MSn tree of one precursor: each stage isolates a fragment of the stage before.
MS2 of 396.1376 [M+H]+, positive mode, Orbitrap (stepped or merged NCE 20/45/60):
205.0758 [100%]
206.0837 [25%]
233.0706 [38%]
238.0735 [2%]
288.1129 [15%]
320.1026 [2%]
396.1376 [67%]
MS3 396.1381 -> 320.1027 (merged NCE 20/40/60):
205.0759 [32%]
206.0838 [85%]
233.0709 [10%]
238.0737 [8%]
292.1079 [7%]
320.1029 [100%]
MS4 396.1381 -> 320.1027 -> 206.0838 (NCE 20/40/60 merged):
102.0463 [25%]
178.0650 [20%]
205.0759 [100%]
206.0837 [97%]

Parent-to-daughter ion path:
C21H22N3O3S+ -(C3H8S)-> C18H14N3O3+ -(C4H4NO3)-> C14H10N2+
Q: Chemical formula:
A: C21H21N3O3S
Q: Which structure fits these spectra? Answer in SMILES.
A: COC(=O)C(CCSC)NC(=O)c1cc(-c2ccccn2)nc2ccccc12
